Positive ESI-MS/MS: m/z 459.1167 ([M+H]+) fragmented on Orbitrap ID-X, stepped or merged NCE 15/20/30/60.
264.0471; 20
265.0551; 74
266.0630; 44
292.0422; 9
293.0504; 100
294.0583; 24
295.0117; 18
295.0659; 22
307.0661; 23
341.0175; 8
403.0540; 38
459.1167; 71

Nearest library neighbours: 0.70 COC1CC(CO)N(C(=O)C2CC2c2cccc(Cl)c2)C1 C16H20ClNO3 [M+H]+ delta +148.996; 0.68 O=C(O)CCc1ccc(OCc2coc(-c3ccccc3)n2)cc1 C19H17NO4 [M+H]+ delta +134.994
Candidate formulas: C21H22N4O4S2 (+2.6 ppm), C24H19ClN6S (+3.0 ppm), C12H19F5N4O9 (+4.8 ppm); 189 CHNOPSFCl formulas within 5 ppm
Top-ranked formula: C21H22N4O4S2
Fragment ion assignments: 403.0540 C17H15N4O4S2+, 293.0504 C15H9N4OS+, 265.0551 C14H9N4S+
Neutral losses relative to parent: C4H8 (butene) to 403.0540
What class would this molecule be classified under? Benzodiazines
Connectivity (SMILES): c12ccc(Nc3ncnc4cc(OCCO)c(S(=O)(=O)C(C)(C)C)cc34)cc1ncs2
Which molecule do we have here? RIP2 kinase inhibitor 1
